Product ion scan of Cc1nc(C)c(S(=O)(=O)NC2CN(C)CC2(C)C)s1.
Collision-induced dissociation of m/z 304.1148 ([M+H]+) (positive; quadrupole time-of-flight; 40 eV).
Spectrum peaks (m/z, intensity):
81.070  9
82.066  28
84.081  15
96.081  6
97.089  9
110.097  25
112.113  100
125.108  11
135.023  6
175.984  20
191.086  11
304.116  13
